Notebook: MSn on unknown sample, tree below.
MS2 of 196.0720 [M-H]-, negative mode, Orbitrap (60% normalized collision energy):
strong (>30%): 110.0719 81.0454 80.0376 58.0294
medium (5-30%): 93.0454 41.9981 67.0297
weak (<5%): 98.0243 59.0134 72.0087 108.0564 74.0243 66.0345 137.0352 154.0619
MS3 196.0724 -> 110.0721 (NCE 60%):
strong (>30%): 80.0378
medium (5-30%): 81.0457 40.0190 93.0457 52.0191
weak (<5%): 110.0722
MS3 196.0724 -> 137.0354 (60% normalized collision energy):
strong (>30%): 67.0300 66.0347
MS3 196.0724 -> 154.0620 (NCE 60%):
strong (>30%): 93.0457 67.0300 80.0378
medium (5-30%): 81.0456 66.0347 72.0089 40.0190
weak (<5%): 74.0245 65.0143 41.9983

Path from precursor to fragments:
C8H10N3O3- -(C3H2O3)-> C5H8N3-
C8H10N3O3- -(C2H5NO)-> C6H5N2O2-
C8H10N3O3- -(C2H2O)-> C6H8N3O2-
Which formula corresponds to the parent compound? C8H11N3O3. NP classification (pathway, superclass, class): Amino acids and Peptides > Small peptides > Dipeptides. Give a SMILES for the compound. CC(=O)NC(Cc1cnc[nH]1)C(=O)O. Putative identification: N-Acetyl-L-histidine.
